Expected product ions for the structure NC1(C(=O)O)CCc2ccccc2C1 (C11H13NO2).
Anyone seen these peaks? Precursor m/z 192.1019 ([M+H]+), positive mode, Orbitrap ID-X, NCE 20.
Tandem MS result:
192.1020: 15 <C11H14NO2+>,
175.0755: 13 <C11H11O2+>,
146.0965: 100 <C10H12N+>,
131.0856: 4 <C10H11+>,
129.0699: 89 <C10H9+>
